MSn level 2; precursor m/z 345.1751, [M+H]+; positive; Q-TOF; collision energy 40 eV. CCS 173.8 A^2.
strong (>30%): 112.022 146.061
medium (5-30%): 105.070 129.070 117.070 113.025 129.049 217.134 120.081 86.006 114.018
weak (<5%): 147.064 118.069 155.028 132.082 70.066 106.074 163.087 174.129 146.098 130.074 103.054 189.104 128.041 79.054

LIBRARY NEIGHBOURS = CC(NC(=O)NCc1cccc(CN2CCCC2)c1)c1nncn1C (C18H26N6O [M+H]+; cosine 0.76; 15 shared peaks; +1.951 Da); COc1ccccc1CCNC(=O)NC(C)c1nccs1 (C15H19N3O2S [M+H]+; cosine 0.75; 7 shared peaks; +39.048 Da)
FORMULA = C18H24N4OS
SMILES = CC(NC(=O)NCc1cccc(CN2CCCC2)c1)c1nccs1
